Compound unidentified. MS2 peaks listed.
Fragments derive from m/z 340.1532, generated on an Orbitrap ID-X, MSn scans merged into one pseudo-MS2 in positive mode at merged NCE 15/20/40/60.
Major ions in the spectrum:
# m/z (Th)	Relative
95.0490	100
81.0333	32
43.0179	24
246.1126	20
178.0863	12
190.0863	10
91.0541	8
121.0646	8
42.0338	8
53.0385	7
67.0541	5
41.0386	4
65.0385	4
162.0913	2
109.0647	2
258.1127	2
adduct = [M+H]+
neutral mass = 339.1471
precursor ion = C20H22NO4+
fragments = 95.0490 C6H7O+; 81.0333 C5H5O+; 43.0179 C2H3O+
formula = C20H21NO4
rdbe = 11
groups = amide, benzene ring, furan
smiles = c1(CN(Cc2ccco2)C(=O)COc2cccc(C)c2)ccc(C)o1
